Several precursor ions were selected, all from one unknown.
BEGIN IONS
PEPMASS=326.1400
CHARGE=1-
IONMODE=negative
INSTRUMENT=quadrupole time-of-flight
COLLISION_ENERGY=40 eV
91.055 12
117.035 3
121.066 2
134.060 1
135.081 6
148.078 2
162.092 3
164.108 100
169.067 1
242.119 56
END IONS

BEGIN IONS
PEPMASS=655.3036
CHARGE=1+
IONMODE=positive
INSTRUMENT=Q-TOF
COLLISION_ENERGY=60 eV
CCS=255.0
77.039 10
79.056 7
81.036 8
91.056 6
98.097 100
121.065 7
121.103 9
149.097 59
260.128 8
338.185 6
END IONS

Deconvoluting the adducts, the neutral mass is 327.1473 from 326.1400 as [M-H]-; 327.1482 from 655.3036 as [2M+H]+.
{"formula": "C19H21NO4", "fragments": "from the [2M+H]+ precursor, 260.128 C15H18NO3+; 149.097 C10H13O+; 121.103 C9H13+; 98.097 C6H12N+; 77.039 C6H5+", "smiles": "C(=O)(O)c1ccc(CC(=O)N2CCC(C)CC2c2ccco2)cc1"}
